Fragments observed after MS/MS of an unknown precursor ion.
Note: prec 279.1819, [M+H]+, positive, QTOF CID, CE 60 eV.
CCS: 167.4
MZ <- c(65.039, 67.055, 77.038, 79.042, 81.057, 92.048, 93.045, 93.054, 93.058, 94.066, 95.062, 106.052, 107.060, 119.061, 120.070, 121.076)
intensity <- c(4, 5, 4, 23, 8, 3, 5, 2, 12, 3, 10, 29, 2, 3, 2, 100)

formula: C14H22N4O2
smiles: CN(C)C(=O)C(C)(C)NC(=O)c1cc(N(C)C)ccn1
